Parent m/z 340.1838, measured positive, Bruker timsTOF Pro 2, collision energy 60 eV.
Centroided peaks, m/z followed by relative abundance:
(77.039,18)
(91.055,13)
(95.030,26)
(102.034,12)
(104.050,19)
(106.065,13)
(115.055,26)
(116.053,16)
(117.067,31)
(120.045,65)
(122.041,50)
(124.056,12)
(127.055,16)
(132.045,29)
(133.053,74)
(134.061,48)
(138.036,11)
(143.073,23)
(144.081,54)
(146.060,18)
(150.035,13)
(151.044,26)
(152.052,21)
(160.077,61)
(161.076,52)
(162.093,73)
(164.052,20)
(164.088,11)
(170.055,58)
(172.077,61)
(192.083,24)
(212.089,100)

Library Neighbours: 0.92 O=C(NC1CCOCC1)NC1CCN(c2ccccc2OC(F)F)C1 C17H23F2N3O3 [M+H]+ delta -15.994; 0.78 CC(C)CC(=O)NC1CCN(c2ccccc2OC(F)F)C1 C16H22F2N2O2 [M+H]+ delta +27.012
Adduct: [M+H]+
Neutral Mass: 339.1758
Formula: C17H23F2N3O2
Fragments: 212.089 C11H12F2NO+; 146.060 C9H8NO+; 143.073 C10H9N+; 120.045 C7H6NO+; 104.050 C7H6N+
Name: 1-{1-[2-(difluoromethoxy)phenyl]pyrrolidin-3-yl}-3-(1-methylcyclobutyl)urea
Smiles: CC1(NC(=O)NC2CCN(c3ccccc3OC(F)F)C2)CCC1
